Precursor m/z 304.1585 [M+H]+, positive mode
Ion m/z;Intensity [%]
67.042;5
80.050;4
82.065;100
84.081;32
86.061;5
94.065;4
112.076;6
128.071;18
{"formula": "C14H25NO4S", "diagnostic_ions": "84.081 = tetrahydropyridinium (piperidine type)", "name": "cyclohexyl 1-(ethanesulfonyl)piperidine-4-carboxylate", "smiles": "CCS(=O)(=O)N1CCC(C(=O)OC2CCCCC2)CC1", "instrument": "Bruker timsTOF Pro 2", "collision_energy": "60 eV", "ccs": "174.8"}
